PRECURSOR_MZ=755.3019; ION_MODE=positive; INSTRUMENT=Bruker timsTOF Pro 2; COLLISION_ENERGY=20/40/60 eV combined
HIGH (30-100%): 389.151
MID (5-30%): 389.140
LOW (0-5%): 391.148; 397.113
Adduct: [2M+Na]+
Formula: C21H22N2O4
